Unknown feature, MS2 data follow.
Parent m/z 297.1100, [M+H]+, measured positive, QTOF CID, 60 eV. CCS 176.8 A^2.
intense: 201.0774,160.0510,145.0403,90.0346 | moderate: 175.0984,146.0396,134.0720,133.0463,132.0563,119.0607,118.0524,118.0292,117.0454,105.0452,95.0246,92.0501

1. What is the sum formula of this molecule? C14H12N6O2
2. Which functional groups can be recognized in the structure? amide; benzene ring
3. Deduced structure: Cc1nc(-c2cccc(NC(=O)c3ccc(=O)[nH]n3)c2)n[nH]1
4. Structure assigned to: N-[3-(5-methyl-1H-1,2,4-triazol-3-yl)phenyl]-6-oxo-1,6-dihydropyridazine-3-carboxamide
